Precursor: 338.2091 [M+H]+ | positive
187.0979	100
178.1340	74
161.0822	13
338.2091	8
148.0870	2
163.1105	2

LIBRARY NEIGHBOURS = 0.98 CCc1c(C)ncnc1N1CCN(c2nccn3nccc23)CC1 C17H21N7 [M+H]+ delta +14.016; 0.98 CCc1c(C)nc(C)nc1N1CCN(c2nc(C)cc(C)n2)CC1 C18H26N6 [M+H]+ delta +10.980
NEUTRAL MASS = 337.2015
FORMULA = C18H23N7
FRAGMENTS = 187.0979 C10H11N4+, 178.1340 C10H16N3+, 161.0822 C8H9N4+
SMILES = CCc1c(C)nc(C)nc1N1CCN(c2ccn3nccc3n2)CC1
INSTRUMENT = Orbitrap ID-X
COLLISION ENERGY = NCE 45%
